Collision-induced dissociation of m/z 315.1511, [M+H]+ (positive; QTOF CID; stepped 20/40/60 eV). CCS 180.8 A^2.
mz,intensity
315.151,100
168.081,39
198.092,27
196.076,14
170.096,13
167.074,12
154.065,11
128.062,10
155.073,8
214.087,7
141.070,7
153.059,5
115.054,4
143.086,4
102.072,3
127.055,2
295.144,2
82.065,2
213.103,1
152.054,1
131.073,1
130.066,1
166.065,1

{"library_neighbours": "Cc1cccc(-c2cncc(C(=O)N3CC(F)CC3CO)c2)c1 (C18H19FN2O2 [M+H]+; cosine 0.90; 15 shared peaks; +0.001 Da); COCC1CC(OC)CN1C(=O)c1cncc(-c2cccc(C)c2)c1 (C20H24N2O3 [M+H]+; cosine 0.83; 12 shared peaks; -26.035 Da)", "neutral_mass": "314.1431", "candidate_formulas": "C12H25Cl2FN4 (-0.7 ppm), C19H23O2P (+0.8 ppm), C18H19FN2O2 (+2.4 ppm), C10H23FN4O4S (+4.5 ppm), C13H25F2O4P (-6.5 ppm); 40 CHNOPSFCl formulas within 10 ppm", "formula": "C18H19FN2O2", "precursor_ion": "C18H20FN2O2+", "groups": "amide; alcohol; benzene ring; pyridine; pyrrolidine", "smiles": "Cc1ccc(-c2cncc(C(=O)N3CC(F)CC3CO)c2)cc1"}
